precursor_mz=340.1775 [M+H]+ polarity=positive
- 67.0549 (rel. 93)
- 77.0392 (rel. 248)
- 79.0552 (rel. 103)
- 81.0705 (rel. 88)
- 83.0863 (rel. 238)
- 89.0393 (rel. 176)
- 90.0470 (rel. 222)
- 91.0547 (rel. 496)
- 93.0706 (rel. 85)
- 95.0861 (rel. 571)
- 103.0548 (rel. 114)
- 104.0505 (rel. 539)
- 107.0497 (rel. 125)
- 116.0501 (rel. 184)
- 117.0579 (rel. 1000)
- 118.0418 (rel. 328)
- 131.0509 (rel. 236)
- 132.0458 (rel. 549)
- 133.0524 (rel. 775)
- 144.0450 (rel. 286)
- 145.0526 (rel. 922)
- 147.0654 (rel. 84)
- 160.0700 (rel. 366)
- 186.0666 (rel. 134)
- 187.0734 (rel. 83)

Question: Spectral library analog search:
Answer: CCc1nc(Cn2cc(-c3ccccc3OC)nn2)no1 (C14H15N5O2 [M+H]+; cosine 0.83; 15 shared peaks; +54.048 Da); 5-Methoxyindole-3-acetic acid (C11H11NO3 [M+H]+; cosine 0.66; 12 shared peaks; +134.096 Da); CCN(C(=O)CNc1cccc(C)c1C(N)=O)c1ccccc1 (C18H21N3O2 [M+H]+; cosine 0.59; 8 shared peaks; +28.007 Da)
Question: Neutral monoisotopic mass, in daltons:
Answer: 339.1695
Question: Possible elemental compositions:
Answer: C12H27Cl2N7 (-0.8 ppm), C10H23ClFN9O (+1.2 ppm), C18H21N5O2 (+2.1 ppm), C15H25N5O2S (-7.9 ppm), C15H22F5N3 (-9.3 ppm); 33 CHNOPSFCl formulas within 10 ppm
Question: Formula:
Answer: C18H21N5O2
Question: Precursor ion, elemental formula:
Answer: C18H22N5O2+
Question: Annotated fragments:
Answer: 132.0458 C8H6NO+; 91.0547 C7H7+; 90.0470 C7H6+; 83.0863 C6H11+; 77.0392 C6H5+
Question: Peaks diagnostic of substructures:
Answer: 77.0392 = phenyl
Question: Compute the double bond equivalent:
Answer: 11
Question: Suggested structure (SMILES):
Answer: COc1ccccc1-c1cn(Cc2noc(C3CCCCC3)n2)nn1
Question: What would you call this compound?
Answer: 5-cyclohexyl-3-{[4-(2-methoxyphenyl)-1H-1,2,3-triazol-1-yl]methyl}-1,2,4-oxadiazole
Question: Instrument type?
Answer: Bruker timsTOF Pro 2
Question: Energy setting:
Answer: 60 eV
Question: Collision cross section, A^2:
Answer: 189.4
